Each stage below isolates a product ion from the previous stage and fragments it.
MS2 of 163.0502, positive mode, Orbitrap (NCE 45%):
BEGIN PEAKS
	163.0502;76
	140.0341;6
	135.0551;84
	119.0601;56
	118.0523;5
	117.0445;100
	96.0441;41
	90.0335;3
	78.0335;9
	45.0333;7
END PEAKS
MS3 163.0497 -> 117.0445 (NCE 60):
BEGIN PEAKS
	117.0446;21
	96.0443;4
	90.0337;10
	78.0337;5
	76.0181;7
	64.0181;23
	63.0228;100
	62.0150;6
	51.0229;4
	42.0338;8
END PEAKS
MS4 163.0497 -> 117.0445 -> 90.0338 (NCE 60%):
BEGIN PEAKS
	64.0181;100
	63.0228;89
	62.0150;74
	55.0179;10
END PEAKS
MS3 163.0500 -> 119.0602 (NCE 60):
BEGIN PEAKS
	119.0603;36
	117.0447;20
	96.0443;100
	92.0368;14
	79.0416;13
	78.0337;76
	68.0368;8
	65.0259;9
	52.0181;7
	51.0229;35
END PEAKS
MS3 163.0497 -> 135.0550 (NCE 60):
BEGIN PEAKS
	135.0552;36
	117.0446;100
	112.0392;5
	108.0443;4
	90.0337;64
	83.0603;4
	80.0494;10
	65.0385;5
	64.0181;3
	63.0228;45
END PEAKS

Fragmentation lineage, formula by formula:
C8H7N2O2+ -(CH2O2)-> C7H5N2+ -(CHN)-> C6H4N+
C8H7N2O2+ -(CO2)-> C7H7N2+
C8H7N2O2+ -(CO)-> C7H7N2O+
Q: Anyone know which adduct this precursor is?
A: [M+H]+
Q: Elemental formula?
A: C8H6N2O2
Q: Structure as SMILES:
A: O=C(O)c1ccn2ccnc2c1
